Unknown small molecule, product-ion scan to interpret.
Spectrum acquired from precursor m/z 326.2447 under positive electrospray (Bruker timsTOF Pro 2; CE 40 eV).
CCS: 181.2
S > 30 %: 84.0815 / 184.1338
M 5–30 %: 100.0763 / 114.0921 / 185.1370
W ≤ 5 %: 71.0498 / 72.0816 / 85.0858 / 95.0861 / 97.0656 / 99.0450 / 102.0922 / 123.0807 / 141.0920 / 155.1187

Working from [M+H]+: M = 326.2447 - 1.0073 = 325.2374 Da.
Even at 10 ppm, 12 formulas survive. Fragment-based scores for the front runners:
C17H31N3O3 +2.7 ppm, 93%
C11H32N7O2P +5.9 ppm, 87%
C22H31NO -9.7 ppm, 36%
Fragment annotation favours C17H31N3O3, with a +2.7 ppm error and RDBE of 4.
Explained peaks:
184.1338 C10H18NO2+, loss of C7H14N2O
114.0921 C6H12NO+, loss of C11H20N2O2
100.0763 C5H10NO+, loss of C12H22N2O2; methylene-morpholinium
84.0815 C5H10N+, loss of C12H22N2O3
72.0816 C4H10N+, loss of C13H22N2O3
Parts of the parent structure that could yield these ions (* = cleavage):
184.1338 *CN1CC(C)OC2(CCCOC2)C1
84.0815 *CCN(C)CC*
This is 3-{2-methyl-1,8-dioxa-4-azaspiro[5.5]undecan-4-yl}-1-(4-methylpiperazin-1-yl)propan-1-one (C17H31N3O3): C1C(C)OC2(CCCOC2)CN1CCC(=O)N1CCN(C)CC1
Chiral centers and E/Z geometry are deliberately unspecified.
